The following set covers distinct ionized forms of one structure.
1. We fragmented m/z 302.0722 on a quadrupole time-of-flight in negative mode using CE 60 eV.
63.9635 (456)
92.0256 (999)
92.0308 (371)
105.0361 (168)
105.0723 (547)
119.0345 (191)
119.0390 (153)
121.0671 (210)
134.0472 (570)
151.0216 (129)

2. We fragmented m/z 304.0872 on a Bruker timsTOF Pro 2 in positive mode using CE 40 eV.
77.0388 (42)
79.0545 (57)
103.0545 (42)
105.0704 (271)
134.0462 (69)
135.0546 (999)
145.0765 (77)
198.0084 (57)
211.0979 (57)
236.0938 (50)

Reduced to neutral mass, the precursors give 303.0795 from 302.0722 as [M-H]-, 303.0799 from 304.0872 as [M+H]+.
Neutral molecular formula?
C13H13N5O2S
Peak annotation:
from the [M+H]+ precursor, 198.0084 C5H4N5O2S+, 134.0462 C5H4N5+, 105.0704 C8H9+, 103.0545 C8H7+, 77.0388 C6H5+
Q: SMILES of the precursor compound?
Cc1ccc(C)c(S(=O)(=O)Nc2nc3ncccn3n2)c1
Identity:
2,5-dimethyl-N-{[1,2,4]triazolo[1,5-a]pyrimidin-2-yl}benzene-1-sulfonamide
